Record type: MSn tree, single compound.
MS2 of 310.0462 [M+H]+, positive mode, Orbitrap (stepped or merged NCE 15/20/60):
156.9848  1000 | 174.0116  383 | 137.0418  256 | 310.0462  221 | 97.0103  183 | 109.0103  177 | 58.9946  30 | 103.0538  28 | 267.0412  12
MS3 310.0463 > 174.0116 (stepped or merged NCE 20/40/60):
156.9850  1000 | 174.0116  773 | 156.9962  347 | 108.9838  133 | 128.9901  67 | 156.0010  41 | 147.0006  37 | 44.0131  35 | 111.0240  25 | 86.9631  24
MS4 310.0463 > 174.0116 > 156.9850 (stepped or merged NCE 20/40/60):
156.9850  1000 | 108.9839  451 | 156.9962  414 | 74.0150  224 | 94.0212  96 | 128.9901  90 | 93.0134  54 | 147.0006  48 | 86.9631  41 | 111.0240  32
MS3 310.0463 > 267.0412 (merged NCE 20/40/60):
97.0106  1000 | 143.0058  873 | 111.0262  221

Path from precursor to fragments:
C15H14ClFNOS+ -(C8H8S)-> C7H6ClFNO+ -(H3N)-> C7H3ClFO+
C15H14ClFNOS+ -(CHNO)-> C14H13ClFS+
FORMULA	C15H13ClFNOS
SMILES	O=C(NCC1(c2cccs2)CC1)c1c(F)cccc1Cl
